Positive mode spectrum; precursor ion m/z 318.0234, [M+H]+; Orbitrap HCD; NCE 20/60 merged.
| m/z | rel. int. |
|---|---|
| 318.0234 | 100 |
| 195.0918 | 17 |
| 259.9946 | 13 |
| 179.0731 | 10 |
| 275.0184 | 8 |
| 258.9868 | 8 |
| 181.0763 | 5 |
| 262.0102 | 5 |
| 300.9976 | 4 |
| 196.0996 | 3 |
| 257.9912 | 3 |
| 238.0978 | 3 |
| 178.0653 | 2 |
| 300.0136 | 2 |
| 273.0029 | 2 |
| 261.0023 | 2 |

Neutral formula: C14H12BrN3O
Propose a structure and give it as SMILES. Nc1ncc(Br)cc1-c1ccc2c(c1)CCNC2=O
